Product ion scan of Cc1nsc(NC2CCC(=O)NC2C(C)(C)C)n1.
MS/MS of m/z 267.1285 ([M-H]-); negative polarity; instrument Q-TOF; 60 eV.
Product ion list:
W (<5%) at m/z 108.0230, 108.0311, 134.0350, 136.0525, 137.0605, 152.1078 [C9H14NO-], 194.1229.
M (5-30%) at m/z 71.9916, 81.0472 [C4H5N2-], 114.0131 [C3H4N3S-], 135.0429.
S (>30%) at m/z 93.0461 [C5H5N2-].
CCS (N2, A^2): 164.4
